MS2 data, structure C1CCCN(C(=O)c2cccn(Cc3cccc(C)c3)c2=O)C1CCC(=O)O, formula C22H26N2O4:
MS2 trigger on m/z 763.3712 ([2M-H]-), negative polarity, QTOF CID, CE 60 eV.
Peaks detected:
Moderate, 5 to 30%	198.092, 337.192, 293.202, 224.071
Major, over 30%	381.181
CCS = 272.2
